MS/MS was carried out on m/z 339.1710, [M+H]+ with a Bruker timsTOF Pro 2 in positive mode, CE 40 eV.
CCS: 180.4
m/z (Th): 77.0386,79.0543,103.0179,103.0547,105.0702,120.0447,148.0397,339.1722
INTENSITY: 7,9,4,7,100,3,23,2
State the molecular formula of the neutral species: C20H22N2O3
Q: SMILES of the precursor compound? c1cc(C(=O)N(CCc2ccccc2)C2CCOC2)ccc1C(N)=O
